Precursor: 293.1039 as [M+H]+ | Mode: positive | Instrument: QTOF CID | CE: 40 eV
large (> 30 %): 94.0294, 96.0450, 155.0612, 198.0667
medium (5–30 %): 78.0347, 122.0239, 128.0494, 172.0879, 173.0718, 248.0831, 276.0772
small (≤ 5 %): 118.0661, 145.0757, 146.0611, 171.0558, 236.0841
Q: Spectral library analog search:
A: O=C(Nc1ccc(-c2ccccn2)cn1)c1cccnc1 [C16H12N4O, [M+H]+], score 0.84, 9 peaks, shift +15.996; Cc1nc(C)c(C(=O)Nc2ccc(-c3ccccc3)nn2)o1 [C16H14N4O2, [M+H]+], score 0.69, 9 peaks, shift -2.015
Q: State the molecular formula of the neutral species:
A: C16H12N4O2
Q: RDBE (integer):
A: 13
Q: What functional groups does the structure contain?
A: amide, pyridine
Q: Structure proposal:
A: O=C(Nc1ccc(-c2ccccn2)cn1)c1cncc(O)c1
